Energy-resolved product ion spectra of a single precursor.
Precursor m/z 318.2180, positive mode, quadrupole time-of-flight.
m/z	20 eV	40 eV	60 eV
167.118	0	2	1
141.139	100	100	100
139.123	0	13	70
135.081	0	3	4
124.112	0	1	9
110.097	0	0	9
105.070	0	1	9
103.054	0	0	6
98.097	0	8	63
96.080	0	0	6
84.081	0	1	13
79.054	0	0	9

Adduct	[M+H]+
Formula	C18H27N3O2
Smiles	COc1ccccc1CCNC(=O)N1CCN2CCCCC2C1
Name	N-[2-(2-methoxyphenyl)ethyl]-octahydro-1H-pyrido[1,2-a]pyrazine-2-carboxamide
